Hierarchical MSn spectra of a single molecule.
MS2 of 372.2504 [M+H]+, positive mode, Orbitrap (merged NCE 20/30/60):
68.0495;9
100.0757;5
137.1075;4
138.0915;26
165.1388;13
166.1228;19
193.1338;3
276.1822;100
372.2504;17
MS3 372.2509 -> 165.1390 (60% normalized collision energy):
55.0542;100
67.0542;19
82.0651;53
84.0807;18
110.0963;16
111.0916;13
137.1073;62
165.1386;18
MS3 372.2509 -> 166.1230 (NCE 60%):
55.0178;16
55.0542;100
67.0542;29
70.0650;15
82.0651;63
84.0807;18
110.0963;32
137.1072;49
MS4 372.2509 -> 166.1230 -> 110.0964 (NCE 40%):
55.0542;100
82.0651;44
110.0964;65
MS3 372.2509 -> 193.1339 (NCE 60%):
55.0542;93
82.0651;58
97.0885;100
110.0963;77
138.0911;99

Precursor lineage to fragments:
C19H30N7O+ -(C9H13N5O)-> C10H17N2+
C19H30N7O+ -(C9H14N6)-> C10H16NO+ -(C3H4O)-> C7H12N+
{"formula": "C19H29N7O", "smiles": "Cc1cc(C)n(Cc2nnc(N3CCC(N4CCCCC4=O)CC3)n2C)n1"}
